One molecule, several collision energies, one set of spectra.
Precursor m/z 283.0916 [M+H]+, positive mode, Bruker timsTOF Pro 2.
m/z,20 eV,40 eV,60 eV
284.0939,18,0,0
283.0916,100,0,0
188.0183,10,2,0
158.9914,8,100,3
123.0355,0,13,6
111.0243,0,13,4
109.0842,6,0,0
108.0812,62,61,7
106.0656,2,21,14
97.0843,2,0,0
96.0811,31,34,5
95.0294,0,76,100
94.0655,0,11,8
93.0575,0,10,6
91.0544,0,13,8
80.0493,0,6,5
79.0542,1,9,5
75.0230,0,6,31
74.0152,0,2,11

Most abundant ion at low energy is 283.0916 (C13H16FN2O2S+); at high energy it is 95.0294 (C6H4F+).
Q: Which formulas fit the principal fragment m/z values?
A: 188.0183 C7H7FNO2S+, 158.9914 C6H4FO2S+, 108.0812 C7H10N+, 106.0656 C7H8N+, 96.0811 C6H10N+, 95.0294 C6H4F+, 94.0655 C6H8N+, 75.0230 C6H3+
Q: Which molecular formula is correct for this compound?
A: C13H15FN2O2S
Q: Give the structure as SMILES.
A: N#CCCN(CC1CC1)S(=O)(=O)c1ccccc1F
Q: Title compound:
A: N-(2-cyanoethyl)-N-(cyclopropylmethyl)-2-fluorobenzene-1-sulfonamide
